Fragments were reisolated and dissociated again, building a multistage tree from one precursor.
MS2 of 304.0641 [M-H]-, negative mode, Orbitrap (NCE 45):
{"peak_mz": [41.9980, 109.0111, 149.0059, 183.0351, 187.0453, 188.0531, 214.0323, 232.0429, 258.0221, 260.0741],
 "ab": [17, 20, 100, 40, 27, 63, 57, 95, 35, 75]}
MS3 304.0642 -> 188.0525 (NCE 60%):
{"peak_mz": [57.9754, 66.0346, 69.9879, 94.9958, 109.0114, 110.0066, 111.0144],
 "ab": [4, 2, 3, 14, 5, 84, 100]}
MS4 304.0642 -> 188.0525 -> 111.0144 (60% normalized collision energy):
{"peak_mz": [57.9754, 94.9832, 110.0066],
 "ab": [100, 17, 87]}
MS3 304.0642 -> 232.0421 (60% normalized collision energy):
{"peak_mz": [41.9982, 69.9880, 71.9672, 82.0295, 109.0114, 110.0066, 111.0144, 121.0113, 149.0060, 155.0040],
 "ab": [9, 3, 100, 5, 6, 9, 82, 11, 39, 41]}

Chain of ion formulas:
C15H14NO4S- -(C4H4O4)-> C11H10NS- -(C6H5)-> C5H5NS-
{"formula": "C15H15NO4S", "smiles": "CCOC(=O)c1c(C)[nH]c(=O)c(Sc2ccccc2)c1O"}
